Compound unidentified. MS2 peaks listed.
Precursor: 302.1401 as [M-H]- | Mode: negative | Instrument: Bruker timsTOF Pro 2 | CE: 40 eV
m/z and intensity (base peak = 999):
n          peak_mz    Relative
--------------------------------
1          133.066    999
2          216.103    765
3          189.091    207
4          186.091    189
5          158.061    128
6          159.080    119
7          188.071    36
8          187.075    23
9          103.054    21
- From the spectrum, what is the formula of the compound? C17H21NO4
- 2D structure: CC(CN(C(=O)c1ccc2c(c1)CCOC2)C1CC1)C(=O)O
